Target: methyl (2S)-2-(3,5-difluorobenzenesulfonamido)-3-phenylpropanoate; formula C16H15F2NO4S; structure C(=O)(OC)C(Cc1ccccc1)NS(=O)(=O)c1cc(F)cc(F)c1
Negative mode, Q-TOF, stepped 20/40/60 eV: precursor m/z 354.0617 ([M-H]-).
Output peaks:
73.009 30
93.015 223
113.021 787
129.016 42
176.983 999
191.994 23
203.068 112
230.982 75
263.008 150
294.043 154
322.036 66
354.063 696
CCS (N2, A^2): 174.1
